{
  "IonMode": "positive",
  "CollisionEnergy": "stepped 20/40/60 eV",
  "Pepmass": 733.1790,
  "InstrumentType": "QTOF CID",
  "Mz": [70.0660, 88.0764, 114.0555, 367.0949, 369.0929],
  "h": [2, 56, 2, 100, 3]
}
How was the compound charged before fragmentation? [2M+H]+
Q: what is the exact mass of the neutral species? 366.0861
Molecular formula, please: C14H17F3N2O4S
Peak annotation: 88.0764 C4H10NO+
Elucidated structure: CS(=O)(=O)c1cc(CNC(=O)N2CCOCC2)cc(C(F)(F)F)c1
